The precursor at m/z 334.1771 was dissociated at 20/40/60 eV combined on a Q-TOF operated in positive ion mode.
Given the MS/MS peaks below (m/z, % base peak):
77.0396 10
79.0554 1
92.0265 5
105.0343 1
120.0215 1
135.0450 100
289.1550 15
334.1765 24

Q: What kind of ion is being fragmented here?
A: [M+H]+
Q: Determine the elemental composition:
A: C17H23N3O4
Q: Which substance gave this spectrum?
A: 3-[4-(2-methoxybenzoyl)piperazin-1-yl]oxolane-3-carboxamide
Q: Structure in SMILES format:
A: COc1ccccc1C(=O)N1CCN(C2(C(N)=O)CCOC2)CC1
